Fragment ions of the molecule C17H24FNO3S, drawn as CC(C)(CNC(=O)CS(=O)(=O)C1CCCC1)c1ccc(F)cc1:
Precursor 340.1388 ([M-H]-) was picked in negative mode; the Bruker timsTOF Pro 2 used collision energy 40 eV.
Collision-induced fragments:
- Large, above 30% of base peak: 78.9869 [CH3O2S-]
- Medium, 5-30%: 63.9631 [O2S-], 147.0489 [C6H11O2S-], 208.1142 [C12H15FNO-]
CCS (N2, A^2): 180.7
